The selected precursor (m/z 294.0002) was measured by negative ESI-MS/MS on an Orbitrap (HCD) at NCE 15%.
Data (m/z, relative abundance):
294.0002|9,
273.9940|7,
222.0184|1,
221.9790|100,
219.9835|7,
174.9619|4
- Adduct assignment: [M-H]-
- Formula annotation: C10H11ClFNO4S
- In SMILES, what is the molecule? CN(CCC(=O)O)S(=O)(=O)c1ccc(Cl)cc1F
